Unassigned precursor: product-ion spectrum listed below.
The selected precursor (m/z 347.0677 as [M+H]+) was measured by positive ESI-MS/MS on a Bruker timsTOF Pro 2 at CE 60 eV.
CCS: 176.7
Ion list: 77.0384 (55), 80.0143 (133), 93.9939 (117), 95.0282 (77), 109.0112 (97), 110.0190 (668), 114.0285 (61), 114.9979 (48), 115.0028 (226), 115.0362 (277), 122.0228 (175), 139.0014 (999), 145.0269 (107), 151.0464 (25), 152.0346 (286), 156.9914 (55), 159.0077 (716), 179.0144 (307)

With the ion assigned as [M+H]+, the free molecule has mass 347.0677 - 1.0073 = 346.0604.
Elemental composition C14H13F3N2O3S (+1.5 ppm, RDBE 8), picked from 124 formulas within 10 ppm.
Annotated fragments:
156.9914 C7H3F2S+, loss of C7H11FN2O3
152.0346 C7H6NO3+, loss of C7H8F3NS
139.0014 C7H4FS+, loss of C7H10F2N2O3
122.0228 C6H4NO2+, loss of C8H10F3NOS
Cleaved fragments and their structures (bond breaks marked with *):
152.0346 *C(=O)c1noc2c1COCC2
122.0228 *c1noc2c1COCC2
Record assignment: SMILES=CC(NC(=O)c1noc2c1COCC2)c1csc(C(F)(F)F)c1; formula=C14H13F3N2O3S
